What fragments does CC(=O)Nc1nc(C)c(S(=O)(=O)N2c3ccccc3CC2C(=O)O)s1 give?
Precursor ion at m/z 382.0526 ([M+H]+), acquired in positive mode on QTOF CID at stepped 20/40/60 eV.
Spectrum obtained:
tall, 30-100%: m/z 118.065 [C8H8N+], 163.063
medium, 5-30%: m/z 218.990, 176.979 [C4H5N2O2S2+], 115.033 [C4H7N2S+], 87.013, 178.995 [C4H7N2O2S2+], 114.025 [C4H6N2S+]
CCS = 182.8
